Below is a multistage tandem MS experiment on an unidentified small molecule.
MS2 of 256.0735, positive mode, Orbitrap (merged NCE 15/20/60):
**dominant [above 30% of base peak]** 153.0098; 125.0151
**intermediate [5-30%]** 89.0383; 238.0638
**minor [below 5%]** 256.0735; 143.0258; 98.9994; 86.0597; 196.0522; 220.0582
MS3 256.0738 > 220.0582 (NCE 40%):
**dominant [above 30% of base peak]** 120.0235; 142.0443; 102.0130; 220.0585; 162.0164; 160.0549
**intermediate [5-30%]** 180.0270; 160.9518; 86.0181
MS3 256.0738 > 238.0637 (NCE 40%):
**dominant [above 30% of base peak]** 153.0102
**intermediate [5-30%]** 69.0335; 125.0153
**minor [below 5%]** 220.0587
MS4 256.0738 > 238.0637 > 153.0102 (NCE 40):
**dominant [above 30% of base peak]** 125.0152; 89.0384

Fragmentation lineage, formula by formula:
C12H15ClNO3+ -(H2O)-> C12H13ClNO2+ -(C4H7NO)-> C8H6ClO+
ADDUCT	[M+H]+
FORMULA	C12H14ClNO3
SMILES	Cc1cc(Cl)ccc1C(=O)NC(C)CC(=O)O
